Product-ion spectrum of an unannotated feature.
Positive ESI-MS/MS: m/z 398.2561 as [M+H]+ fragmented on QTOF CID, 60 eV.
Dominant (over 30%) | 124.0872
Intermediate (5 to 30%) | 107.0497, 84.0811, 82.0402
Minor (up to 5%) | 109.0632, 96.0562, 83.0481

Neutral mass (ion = [M+H]+): 398.2561 - 1.0073 = 397.2488 Da.
Candidates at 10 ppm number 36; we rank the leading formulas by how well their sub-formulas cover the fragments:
C22H31N5O2 +2.6 ppm, 100%
C17H32ClN9 +4.8 ppm, 100%
C21H35NO6 +6.0 ppm, 100%
C27H31N3 -7.5 ppm, 100%
Coverage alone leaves C22H31N5O2 and C27H31N3 tied. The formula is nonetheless C22H31N5O2 (+2.6 ppm, RDBE 10).
Explained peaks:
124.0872 C6H10N3+, loss of C16H22N2O2
107.0497 C7H7O+, loss of C15H25N5O; hydroxybenzyl
96.0562 C4H6N3+, loss of C18H26N2O2
84.0811 C5H10N+, loss of C17H22N4O2; tetrahydropyridinium (piperidine type)
83.0481 C5H7O+, loss of C17H25N5O
82.0402 C3H4N3+, loss of C19H28N2O2
So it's CCCOc1ccc(CNC(=O)N2CCCCC2c2nnc3n2CCCC3)cc1, which fits C22H31N5O2.
